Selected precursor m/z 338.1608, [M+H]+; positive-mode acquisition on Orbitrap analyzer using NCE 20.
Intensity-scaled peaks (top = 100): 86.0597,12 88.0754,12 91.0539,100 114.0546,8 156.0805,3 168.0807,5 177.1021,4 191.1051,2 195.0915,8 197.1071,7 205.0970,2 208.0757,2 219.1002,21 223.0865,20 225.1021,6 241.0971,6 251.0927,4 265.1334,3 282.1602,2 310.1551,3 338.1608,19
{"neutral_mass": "337.1539", "precursor_ion": "C18H20N5O2+", "fragments": "91.0539 C7H7+; 88.0754 C4H10NO+; 86.0597 C4H8NO+", "diagnostic_ions": "91.0539 = benzyl/tropylium", "formula": "C18H19N5O2", "rdbe": "12", "groups": "amide; benzene ring; morpholine", "smiles": "O=C(c1nnn(Cc2ccccc2)c1-n1cccc1)N1CCOCC1"}
